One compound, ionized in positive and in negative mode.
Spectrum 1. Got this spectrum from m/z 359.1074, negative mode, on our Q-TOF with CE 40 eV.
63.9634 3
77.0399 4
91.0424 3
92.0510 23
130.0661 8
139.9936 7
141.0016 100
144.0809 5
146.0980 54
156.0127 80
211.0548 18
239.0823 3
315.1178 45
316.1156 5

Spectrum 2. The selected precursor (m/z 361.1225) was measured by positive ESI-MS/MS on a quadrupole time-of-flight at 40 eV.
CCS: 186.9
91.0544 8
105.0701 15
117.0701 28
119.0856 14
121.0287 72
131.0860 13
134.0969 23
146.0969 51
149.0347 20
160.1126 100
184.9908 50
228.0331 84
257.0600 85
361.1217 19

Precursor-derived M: 360.1147 from 359.1074 as [M-H]-, 360.1152 from 361.1225 as [M+H]+.
Elemental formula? C18H20N2O4S. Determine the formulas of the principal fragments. from the [M+H]+ precursor, 228.0331 C9H10NO4S+, 184.9908 C7H5O4S+, 160.1126 C11H14N+, 146.0969 C10H12N+, 121.0287 C7H5O2+. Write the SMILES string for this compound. O=C(O)c1ccc(S(=O)(=O)NCCN2CCc3ccccc3C2)cc1.
